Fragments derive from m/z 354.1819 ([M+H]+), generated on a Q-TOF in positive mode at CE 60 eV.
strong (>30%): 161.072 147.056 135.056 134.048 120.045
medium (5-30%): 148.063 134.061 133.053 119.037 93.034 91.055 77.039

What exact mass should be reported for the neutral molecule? 353.1739
Identify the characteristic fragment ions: 77.039 = phenyl
Which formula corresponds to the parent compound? C20H23N3O3
Structural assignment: COc1ccc(OCCN2CCN(c3nc4ccccc4o3)CC2)cc1
